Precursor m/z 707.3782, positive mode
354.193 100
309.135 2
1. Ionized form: [2M+H]+
2. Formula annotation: C19H23N5O2
3. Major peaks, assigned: 354.193 C19H24N5O2+
4. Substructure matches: amide; aniline nitrogen; benzene ring; pyrazole
5. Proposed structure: C(=O)(c1ccc(C)c(NCc2cc(-c3cnn(C)c3C)no2)c1)N(C)C
6. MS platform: Bruker timsTOF Pro 2
7. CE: 20 eV
8. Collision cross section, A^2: 254.9
